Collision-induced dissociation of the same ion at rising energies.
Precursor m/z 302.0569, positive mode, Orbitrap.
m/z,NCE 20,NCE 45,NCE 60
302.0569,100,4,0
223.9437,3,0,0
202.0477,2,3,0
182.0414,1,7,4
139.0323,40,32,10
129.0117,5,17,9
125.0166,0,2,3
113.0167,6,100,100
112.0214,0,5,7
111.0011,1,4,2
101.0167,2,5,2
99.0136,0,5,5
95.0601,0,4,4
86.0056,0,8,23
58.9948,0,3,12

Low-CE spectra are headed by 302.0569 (C12H11F3N3OS+); high-CE spectra are headed by 113.0167 (C4H5N2S+).
ADDUCT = [M+H]+
FORMULA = C12H10F3N3OS
SMILES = FC(F)(F)c1cc(OC2CN(c3nccs3)C2)ccn1
